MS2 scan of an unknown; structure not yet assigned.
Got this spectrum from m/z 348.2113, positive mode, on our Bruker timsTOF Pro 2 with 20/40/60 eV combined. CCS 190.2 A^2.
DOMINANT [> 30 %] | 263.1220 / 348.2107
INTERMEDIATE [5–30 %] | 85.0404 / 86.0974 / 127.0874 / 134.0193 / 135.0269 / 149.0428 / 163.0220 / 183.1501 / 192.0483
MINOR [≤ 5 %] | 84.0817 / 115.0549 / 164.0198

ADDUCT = [M+H]+
FORMULA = C19H29N3OS
SMILES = CC(C)(CNC(=O)N1CC=C(c2cccs2)CC1)N1CCCCC1
